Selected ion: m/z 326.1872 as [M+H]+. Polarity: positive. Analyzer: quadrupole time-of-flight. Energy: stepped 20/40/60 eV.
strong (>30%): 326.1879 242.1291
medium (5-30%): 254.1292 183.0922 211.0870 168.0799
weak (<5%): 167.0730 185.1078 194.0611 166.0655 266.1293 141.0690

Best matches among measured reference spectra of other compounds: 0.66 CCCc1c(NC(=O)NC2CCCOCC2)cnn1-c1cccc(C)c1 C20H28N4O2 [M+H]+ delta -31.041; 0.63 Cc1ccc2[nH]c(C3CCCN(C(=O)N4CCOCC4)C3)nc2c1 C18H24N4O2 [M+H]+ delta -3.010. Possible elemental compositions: C11H25ClFN7O (+1.9 ppm), C19H23N3O2 (+2.8 ppm), C13H25F2N3O4 (-4.3 ppm), C15H29ClFNO3 (-6.4 ppm); 27 CHNOPSFCl formulas within 10 ppm. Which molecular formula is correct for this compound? C19H23N3O2. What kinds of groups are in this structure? amide; benzene ring; pyridine. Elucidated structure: CNC(=O)c1ccc(-c2ccc(NCC3CCCO3)nc2)cc1C. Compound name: N,2-dimethyl-4-(6-{[(oxolan-2-yl)methyl]amino}pyridin-3-yl)benzamide.
